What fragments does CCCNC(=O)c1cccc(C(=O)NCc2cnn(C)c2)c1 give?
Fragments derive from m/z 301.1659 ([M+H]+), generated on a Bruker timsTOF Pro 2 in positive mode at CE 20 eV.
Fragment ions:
83.0606 10
95.0608 29
133.0288 4
190.0865 6
219.1129 5
242.0931 100
301.1665 26
